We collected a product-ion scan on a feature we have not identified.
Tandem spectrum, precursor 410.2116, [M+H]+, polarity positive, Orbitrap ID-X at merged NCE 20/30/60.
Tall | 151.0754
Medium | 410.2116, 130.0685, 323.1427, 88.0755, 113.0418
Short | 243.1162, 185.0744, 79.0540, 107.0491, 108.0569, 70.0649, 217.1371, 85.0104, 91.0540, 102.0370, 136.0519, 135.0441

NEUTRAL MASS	409.2035
PRECURSOR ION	C20H32N3O4S+
FRAGMENTS	323.1427 C16H23N2O3S+; 151.0754 C9H11O2+; 130.0685 C6H12NS+; 113.0418 C6H9S+; 88.0755 C4H10NO+
NEUTRAL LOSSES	C4H9NO (morpholine) to 323.1427
DIAGNOSTIC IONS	107.0491 = hydroxybenzyl
FORMULA	C20H31N3O4S
RDBE	7
GROUPS	methoxy, tertiary amine, urea, thioether, benzene ring, morpholine
SMILES	COc1ccc(CNC(=O)NCC2(N3CCOCC3)CCSCC2)cc1OC
